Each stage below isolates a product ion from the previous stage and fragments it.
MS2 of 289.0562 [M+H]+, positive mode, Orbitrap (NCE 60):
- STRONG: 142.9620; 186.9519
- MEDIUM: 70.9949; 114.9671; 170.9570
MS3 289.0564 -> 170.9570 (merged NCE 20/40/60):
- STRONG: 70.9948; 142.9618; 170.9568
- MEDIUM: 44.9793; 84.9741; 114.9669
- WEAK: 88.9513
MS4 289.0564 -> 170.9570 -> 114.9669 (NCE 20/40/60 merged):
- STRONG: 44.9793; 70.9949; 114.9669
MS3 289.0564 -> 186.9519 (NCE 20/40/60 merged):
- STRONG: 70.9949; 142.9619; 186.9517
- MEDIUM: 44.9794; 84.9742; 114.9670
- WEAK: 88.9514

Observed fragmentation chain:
C12H17O4S2+ -(C6H14O2)-> C6H3O2S2+ -(C2O2)-> C4H3S2+
C12H17O4S2+ -(C6H14O)-> C6H3O3S2+
Predicted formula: C12H16O4S2. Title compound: malotilate. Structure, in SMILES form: CC(C)OC(=O)C(C(=O)OC(C)C)=C1SC=CS1.
